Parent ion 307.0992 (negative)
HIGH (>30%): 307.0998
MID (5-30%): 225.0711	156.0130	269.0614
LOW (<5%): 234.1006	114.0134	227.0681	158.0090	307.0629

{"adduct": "[M-H]-", "candidate_formulas": "C8H19ClF2N4O4 (+0.6 ppm), C16H17FO5 (+1.5 ppm), C12H16N6O2S (+3.0 ppm), C9H15ClF2N8 (-3.7 ppm); 24 CHNOPSFCl formulas within 5 ppm", "formula": "C12H16N6O2S", "smiles": "c1(NC(=O)Cn2nc3n(c2=O)CCCCC3)nnc(C)s1", "instrument": "Orbitrap ID-X", "collision_energy": "NCE 20"}
